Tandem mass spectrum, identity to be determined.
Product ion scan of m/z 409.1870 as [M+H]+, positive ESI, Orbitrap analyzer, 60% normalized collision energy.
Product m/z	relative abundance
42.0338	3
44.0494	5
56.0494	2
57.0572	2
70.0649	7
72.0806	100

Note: [M+H]+ assumed; M = 409.1870 - 1.0073 = 408.1797 Da.
Elemental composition C22H24N4O4 (-0.1 ppm, RDBE 13), picked from 62 formulas within 5 ppm.
Major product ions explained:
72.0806 C4H10N+, loss of C18H15N3O4
70.0649 C4H8N+, loss of C18H17N3O4
44.0494 C2H6N+, loss of C20H19N3O4
Suggested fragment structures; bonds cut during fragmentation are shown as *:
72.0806 *CCN(C)C
70.0649 *CCN(C)C
With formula C22H24N4O4, the structure that explains the spectrum is CN(C)CCOc1cc(-c2cn[nH]c2)ccc1NC(=O)C1COc2ccccc2O1.
